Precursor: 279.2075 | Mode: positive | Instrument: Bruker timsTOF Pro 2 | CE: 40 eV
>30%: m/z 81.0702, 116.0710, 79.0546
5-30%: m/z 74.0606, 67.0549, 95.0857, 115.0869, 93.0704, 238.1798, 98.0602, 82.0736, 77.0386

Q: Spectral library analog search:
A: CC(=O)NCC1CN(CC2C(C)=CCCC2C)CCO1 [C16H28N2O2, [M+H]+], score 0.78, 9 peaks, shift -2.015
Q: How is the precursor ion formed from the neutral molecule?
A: [M+H]+
Q: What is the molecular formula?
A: C16H26N2O2
Q: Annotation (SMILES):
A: CC(=O)N1CC(NC(=O)CC(C2CCC2)C2CCC2)C1
